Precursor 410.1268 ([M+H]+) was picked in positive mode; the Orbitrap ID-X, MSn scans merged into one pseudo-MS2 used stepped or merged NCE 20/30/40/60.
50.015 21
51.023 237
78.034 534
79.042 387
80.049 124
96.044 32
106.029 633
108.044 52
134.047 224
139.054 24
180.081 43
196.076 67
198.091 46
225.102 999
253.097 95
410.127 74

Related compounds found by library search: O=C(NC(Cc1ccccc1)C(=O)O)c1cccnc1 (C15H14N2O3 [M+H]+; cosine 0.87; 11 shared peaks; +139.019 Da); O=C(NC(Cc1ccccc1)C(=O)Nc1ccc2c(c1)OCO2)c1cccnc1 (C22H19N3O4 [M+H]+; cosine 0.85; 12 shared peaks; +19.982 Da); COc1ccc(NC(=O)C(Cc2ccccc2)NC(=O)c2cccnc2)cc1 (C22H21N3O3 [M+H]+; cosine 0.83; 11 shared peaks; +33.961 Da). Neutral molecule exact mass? 409.1193. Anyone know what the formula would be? C22H20ClN3O3. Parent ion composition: C22H21ClN3O3+. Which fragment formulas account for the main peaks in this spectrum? 225.102 C14H13N2O+; 106.029 C6H4NO+; 78.034 C5H4N+. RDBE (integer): 14. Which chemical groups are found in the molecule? amide; methoxy; benzene ring; pyridine; aryl chloride. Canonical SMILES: COc1ccc(NC(=O)C(Cc2ccccc2)NC(=O)c2cccnc2)cc1Cl.
